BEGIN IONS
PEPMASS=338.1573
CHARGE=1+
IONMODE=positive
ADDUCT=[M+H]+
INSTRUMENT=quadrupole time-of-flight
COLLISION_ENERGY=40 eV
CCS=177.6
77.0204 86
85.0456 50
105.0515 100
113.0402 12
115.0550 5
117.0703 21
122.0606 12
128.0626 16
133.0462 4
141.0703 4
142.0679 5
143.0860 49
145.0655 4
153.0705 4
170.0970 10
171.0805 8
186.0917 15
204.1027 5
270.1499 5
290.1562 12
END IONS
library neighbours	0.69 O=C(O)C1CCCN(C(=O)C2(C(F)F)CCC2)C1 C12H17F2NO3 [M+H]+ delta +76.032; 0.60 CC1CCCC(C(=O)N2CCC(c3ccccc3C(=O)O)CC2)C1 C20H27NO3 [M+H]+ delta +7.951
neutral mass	337.1489
candidate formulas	C15H22F3NO4 (-0.2 ppm), C13H25ClFN5S (-0.9 ppm), C18H21F2NO3 (+3.2 ppm), C13H22ClF2N5O (+5.7 ppm); 40 CHNOPSFCl formulas within 10 ppm
formula	C18H21F2NO3
fragments	186.0917 C12H12NO+, 143.0860 C11H11+, 128.0626 C7H9FO+, 122.0606 C7H8NO+, 117.0703 C9H9+, 105.0515 C5H7F2+, 85.0456 C5H6F+, 77.0204 C3H3F2+
smiles	CC1(C(=O)N2CCC(c3ccccc3C(=O)O)CC2)CC(F)(F)C1
